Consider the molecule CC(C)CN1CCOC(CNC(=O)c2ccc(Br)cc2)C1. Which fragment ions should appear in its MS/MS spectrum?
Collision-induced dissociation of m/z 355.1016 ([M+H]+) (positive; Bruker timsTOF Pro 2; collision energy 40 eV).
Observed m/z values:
72.0810:4[C4H10N+] 82.0653:3[C5H8N+] 100.0760:22[C5H10NO+] 100.1125:3[C6H14N+] 130.1231:4[C7H16NO+] 142.1234:5[C8H16NO+] 154.1231:3[C9H16NO+] 154.9498:11[C6H4Br+] 156.1385:45[C9H18NO+] 182.9444:100[C7H4BrO+] 355.1023:3[C16H24BrN2O2+]
CCS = 184.2
